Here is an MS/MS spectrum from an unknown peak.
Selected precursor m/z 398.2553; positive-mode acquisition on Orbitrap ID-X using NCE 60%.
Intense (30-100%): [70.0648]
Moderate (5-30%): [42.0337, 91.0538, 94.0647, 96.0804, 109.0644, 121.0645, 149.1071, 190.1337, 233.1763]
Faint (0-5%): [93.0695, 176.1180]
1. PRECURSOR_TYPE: [M+H]+
2. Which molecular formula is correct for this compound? C22H31N5O2
3. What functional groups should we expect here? amide; methoxy; secondary amine; tertiary amine; benzene ring; piperidine; imidazole
4. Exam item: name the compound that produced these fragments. N-[(2-methoxyphenyl)methyl]-2-(4-{3-methyl-5H,6H,7H,8H-imidazo[1,5-a]pyrazin-1-yl}piperidin-1-yl)acetamide
5. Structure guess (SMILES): C1CN(CC(=O)NCc2ccccc2OC)CCC1c1nc(C)n2c1CNCC2
